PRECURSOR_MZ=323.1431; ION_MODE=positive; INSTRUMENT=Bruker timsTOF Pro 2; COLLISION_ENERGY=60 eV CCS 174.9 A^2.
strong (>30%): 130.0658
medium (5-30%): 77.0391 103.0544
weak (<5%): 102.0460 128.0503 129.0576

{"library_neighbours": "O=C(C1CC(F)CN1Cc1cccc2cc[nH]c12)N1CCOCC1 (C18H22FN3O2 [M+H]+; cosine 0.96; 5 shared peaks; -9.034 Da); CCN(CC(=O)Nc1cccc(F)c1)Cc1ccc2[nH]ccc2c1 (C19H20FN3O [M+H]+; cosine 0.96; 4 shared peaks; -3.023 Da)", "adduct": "[M+H]+", "neutral_mass": "322.1351", "candidate_formulas": "C16H22N2O3S (+2.2 ppm), C21H19FO2 (-3.4 ppm), C10H22ClF3N4O2 (-7.8 ppm); 45 CHNOPSFCl formulas within 10 ppm", "formula": "C16H22N2O3S", "fragments": "130.0658 C9H8N+; 77.0391 C6H5+", "smiles": "CC(C)(C)S(=O)(=O)CCNC(=O)Cc1c[nH]c2ccccc12", "name": "2-(1H-indol-3-yl)-N-[2-(2-methylpropane-2-sulfonyl)ethyl]acetamide"}
